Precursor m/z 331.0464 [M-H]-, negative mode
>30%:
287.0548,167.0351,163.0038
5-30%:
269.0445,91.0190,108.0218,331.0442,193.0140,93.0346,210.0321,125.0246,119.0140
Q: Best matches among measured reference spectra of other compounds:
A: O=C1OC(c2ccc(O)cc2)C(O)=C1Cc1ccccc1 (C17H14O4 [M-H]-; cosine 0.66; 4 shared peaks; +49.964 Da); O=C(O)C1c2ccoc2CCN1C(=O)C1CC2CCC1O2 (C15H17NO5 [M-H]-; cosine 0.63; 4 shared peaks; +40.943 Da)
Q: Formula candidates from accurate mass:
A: C16H12O8 (+1.4 ppm), C11H15F3O6S (-1.4 ppm), C17H8N4O4 (-2.6 ppm), C10H22ClN2O2PS2 (-3.6 ppm), C9H15ClF2N4O3S (+4.6 ppm); 50 CHNOPSFCl formulas within 5 ppm
Q: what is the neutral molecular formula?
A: C16H12O8
Q: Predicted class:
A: Benzophenones
Q: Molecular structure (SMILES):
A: c1(C(=O)O)cccc(O)c1C(=O)c1c(O)cc(C(=O)OC)cc1O
Q: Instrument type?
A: Orbitrap ID-X
Q: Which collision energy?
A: merged NCE 15/20/60
